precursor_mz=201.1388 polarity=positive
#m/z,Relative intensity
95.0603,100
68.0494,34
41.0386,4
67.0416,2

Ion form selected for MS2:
[M+H]+
Which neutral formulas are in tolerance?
C13H16N2 (+0.9 ppm), C10H17FN2O (-4.8 ppm)
Give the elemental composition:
C13H16N2
Note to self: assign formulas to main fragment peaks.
95.0603 C5H7N2+
Please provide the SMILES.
Cc1cccc(C(C)c2cnc[nH]2)c1C
Instrument:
Orbitrap ID-X
Which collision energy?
NCE 60%
